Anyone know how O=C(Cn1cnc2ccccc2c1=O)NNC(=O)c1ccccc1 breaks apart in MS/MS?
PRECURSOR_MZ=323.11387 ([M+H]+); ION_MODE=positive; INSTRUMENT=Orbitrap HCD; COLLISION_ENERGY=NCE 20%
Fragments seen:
105.03316:35[C7H5O+] 120.04412:6[C7H6NO+] 159.05528:10[C9H7N2O+] 177.06606:6[C9H9N2O2+] 187.05043:100[C10H7N2O2+] 323.11459:5[C17H15N4O3+]
